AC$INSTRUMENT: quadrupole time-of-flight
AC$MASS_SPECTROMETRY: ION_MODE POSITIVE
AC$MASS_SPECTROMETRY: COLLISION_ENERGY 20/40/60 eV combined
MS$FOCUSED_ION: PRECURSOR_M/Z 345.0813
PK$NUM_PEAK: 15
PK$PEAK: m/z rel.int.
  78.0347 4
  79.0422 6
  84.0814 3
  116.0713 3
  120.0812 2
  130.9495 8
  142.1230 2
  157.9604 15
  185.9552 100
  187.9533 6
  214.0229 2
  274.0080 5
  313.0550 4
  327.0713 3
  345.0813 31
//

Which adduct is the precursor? [M+H]+. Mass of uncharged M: 344.0736. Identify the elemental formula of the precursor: C14H22BrN2O3+. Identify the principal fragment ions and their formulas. 185.9552 C6H5BrNO+, 157.9604 C5H5BrN+, 79.0422 C5H5N+. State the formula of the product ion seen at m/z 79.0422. C5H5N+. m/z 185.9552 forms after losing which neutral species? C8H17NO2. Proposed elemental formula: C14H21BrN2O3. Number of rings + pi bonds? 5. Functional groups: amide, methoxy, morpholine, aryl bromide. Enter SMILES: COCC1CN(C(=O)c2cc(Br)cn2C)CC(C)(C)O1.
